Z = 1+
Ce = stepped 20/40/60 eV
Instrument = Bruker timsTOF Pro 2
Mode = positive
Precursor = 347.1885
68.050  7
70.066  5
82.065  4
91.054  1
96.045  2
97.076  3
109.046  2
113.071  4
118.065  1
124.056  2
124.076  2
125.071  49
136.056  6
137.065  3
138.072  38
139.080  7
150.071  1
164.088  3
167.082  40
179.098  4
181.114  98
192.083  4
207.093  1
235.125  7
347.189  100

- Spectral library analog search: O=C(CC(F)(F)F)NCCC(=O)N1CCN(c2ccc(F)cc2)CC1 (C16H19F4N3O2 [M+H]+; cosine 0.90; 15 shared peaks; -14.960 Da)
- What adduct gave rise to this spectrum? [M+H]+
- Formulas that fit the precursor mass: C9H25F2N8O2P (+1.8 ppm), C18H23FN4O2 (+2.1 ppm), C14H28F2O7 (+2.6 ppm), C13H21F3N8 (-8.4 ppm), C23H23FN2 (-9.5 ppm); 46 CHNOPSFCl formulas within 10 ppm
- Assigned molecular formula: C18H23FN4O2
- Formula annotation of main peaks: 181.114 C10H14FN2+; 167.082 C8H11N2O2+; 125.071 C6H9N2O+
- Note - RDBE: 9
- Deduced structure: CC(C)(C#N)C(=O)NCCC(=O)N1CCN(c2ccc(F)cc2)CC1
